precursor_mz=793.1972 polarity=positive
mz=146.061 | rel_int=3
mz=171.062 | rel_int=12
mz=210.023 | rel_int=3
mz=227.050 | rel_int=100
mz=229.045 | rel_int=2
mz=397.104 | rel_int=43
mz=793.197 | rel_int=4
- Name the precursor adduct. [2M+H]+
- Neutral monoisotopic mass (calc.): 396.0955
- Assigned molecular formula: C18H18F2N2O4S
- RDBE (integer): 10
- SMILES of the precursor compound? O(C)CC(NS(=O)(=O)c1ccc2c(c1)C(=O)NCC2)c1ccc(F)c(F)c1
- Instrument: Bruker timsTOF Pro 2
- Which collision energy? stepped 20/40/60 eV
- CCS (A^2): 255.4
